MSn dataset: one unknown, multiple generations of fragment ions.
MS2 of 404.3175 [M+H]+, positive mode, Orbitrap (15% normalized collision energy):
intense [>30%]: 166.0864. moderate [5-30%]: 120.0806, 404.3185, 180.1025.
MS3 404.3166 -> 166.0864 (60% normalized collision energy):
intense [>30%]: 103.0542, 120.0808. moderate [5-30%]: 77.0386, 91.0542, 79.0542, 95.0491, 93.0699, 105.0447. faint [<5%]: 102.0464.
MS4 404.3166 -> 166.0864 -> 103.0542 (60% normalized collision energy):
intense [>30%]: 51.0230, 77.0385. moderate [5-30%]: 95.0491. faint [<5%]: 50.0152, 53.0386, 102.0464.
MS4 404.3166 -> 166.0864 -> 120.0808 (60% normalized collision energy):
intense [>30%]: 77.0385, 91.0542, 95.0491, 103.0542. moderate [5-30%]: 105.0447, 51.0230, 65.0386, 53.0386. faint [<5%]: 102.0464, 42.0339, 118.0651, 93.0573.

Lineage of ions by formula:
C25H42NO3+ -(C16H30O)-> C9H12NO2+ -(CH5NO2)-> C8H7+
C25H42NO3+ -(C16H30O)-> C9H12NO2+ -(CH2O2)-> C8H10N+
{"formula": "C25H41NO3", "class": "Organic acids and derivatives > Carboxylic acids and derivatives > Amino acids, peptides, and analogues", "smiles": "OC(=O)C(Cc1ccccc1)NC(=O)CCCCCCCCCCCCC(C)C", "name": "2-(14-methylpentadecanoylamino)-3-phenylpropanoic acid"}
